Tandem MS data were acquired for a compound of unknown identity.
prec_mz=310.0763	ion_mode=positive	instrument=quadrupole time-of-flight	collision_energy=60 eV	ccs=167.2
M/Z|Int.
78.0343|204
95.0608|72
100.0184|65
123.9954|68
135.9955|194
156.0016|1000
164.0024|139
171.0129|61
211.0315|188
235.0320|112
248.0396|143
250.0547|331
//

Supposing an [M+H]+ ion, M works out to 310.0763 - 1.0073 = 309.0690 Da.
Elemental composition C14H13ClFN3O2 (+3.2 ppm, RDBE 9), picked from 60 formulas within 10 ppm.
Fragment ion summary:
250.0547 C12H10ClFN3+, loss of C2H4O2
248.0396 C12H8ClFN3+, loss of C2H6O2
Result: methyl 3-(4-chloro-2-fluorophenyl)-5H,6H,7H,8H-[1,2,4]triazolo[4,3-a]pyridine-7-carboxylate | C14H13ClFN3O2 | COC(=O)C1CCn2c(nnc2-c2ccc(Cl)cc2F)C1
